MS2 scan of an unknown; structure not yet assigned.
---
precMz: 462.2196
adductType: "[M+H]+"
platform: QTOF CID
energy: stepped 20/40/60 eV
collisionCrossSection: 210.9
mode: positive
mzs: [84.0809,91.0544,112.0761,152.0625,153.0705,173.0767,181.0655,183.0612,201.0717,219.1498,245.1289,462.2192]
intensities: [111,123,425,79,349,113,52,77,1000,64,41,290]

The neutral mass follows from [M+H]+ as 462.2196 - 1.0073 = 461.2123 Da.
Formula: C27H28FN3O3, +1.9 ppm, RDBE 15 (one of 162 candidates at 10 ppm).
Major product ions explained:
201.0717 C13H10FO+, loss of C14H19N3O2
173.0767 C12H10F+, loss of C15H19N3O3
112.0761 C6H10NO+, loss of C21H19FN2O2
91.0544 C7H7+, loss of C20H22FN3O3; benzyl/tropylium
84.0809 C5H10N+, loss of C22H19FN2O3; tetrahydropyridinium (piperidine type)
Annotated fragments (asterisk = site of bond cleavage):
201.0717 *Cc1ccccc1Oc1ccc(F)cc1
91.0544 *Cc1ccccc1
84.0809 *C1CCN(*)CC1
Compound: N4-benzyl-N1-{[2-(4-fluorophenoxy)phenyl]methyl}piperidine-1,4-dicarboxamide. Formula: C27H28FN3O3. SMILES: C1CC(C(=O)NCc2ccccc2)CCN1C(=O)NCc1ccccc1Oc1ccc(F)cc1.
